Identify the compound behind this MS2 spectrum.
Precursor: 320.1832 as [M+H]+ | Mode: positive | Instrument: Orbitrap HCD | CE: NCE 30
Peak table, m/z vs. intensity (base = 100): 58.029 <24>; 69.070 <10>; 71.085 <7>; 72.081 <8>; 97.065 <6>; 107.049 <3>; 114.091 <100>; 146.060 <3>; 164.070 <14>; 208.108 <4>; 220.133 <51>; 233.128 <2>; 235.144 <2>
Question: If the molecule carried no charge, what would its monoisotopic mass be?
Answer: 319.1757
Question: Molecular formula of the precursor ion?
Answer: C14H22N7O2+
Question: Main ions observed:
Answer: 220.133 C13H18NO2+, 114.091 C6H12NO+, 58.029 C2H4NO+
Question: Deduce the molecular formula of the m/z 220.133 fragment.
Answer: C13H18NO2+
Question: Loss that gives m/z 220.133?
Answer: CH4N6
Question: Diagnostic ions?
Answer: 107.049 = hydroxybenzyl
Question: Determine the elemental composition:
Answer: C14H21N7O2
Question: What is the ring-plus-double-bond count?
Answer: 8
Question: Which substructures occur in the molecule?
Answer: amide, aniline nitrogen, benzene ring
Question: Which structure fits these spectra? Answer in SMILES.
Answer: CC(C)(C)NC(=O)COc1ccc(CNn2nnnc2N)cc1
